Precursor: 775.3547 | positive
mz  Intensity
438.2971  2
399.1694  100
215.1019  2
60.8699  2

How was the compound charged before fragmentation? [2M+Na]+. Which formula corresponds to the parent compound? C20H28N2O3S. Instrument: Bruker timsTOF Pro 2. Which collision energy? 40 eV. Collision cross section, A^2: 279.0.
